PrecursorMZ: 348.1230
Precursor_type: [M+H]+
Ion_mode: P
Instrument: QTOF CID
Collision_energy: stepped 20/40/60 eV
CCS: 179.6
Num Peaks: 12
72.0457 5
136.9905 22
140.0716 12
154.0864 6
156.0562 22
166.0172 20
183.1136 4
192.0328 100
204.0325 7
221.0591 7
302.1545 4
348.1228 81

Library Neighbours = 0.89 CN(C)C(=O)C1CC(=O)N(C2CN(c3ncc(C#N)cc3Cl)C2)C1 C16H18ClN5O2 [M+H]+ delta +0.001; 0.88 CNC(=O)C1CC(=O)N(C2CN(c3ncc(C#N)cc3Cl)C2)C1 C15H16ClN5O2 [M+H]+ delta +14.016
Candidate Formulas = C16H18ClN5O2 (+2.4 ppm), C13H22ClN5O2S (-7.3 ppm), C12H24F2NO4PS (+7.3 ppm), C13H28Cl2NO3P (-7.7 ppm), C18H21NO4S (-9.8 ppm); 77 CHNOPSFCl formulas within 10 ppm
Formula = C16H18ClN5O2
Fragments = 192.0328 C9H7ClN3+, 156.0562 C9H6N3+, 136.9905 C6H2ClN2+
Smiles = CN(C)C(=O)C1CC(=O)N(C2CN(c3nccc(C#N)c3Cl)C2)C1
